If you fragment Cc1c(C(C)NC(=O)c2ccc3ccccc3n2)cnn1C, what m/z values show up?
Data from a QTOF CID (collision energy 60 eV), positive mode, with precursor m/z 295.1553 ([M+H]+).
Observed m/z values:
- 80.051 : 11
- 82.066 : 14
- 97.077 : 18
- 101.040 : 11
- 108.069 : 10
- 123.093 : 81
- 128.050 : 100
- 130.066 : 9
